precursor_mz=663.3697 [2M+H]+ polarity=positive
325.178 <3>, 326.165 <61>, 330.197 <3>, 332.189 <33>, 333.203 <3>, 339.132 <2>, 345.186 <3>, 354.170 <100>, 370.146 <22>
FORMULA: C17H22FN5O
PRECURSOR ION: C34H45F2N10O2+
FRAGMENTS: 332.189 C17H23FN5O+
INSTRUMENT: Bruker timsTOF Pro 2
COLLISION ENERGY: stepped 20/40/60 eV
CCS: 253.4
